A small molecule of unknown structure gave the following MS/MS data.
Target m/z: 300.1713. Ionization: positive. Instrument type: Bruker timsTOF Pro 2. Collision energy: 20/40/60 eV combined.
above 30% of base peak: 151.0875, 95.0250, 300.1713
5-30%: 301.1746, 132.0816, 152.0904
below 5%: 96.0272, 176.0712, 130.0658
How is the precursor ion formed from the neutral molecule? [M+H]+
What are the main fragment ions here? 151.0875 C8H11N2O+, 132.0816 C9H10N+, 95.0250 C4H3N2O+
Write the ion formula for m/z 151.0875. C8H11N2O+
What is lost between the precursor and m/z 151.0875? C9H11NO
Anyone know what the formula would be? C17H21N3O2
How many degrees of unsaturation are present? 9
Annotated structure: CC(C)Cn1cc(C(=O)N2CC(CO)c3ccccc32)cn1
